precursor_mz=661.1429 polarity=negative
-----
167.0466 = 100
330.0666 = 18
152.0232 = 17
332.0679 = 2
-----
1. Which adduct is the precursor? [2M-H]-
2. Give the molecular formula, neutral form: C14H13N5O3S
3. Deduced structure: COc1cc(NCc2nc(-c3cccs3)n[nH]2)ccc1[N+](=O)[O-]
4. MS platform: Bruker timsTOF Pro 2
5. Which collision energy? 60 eV
6. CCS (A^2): 252.5
